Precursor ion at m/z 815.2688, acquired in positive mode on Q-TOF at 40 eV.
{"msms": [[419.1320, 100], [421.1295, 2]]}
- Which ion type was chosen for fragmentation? [2M+Na]+
- Neutral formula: C18H19F3N4O3
- Formula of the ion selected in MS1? C36H38F6N8NaO6+
